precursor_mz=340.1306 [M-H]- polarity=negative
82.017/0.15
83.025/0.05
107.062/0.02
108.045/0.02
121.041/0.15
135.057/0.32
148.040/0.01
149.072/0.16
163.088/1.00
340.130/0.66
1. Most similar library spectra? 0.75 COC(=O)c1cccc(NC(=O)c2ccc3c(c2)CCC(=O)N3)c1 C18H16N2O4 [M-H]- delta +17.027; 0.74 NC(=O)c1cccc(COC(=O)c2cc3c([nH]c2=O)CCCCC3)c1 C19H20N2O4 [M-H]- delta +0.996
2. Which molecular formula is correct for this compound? C18H19N3O4
3. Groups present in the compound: amide; benzene ring; pyrimidine
4. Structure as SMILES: O=C(Cn1cnc(C2CCC2)cc1=O)NCc1ccc2c(c1)OCO2
5. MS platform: Bruker timsTOF Pro 2
6. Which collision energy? stepped 20/40/60 eV
7. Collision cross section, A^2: 189.1
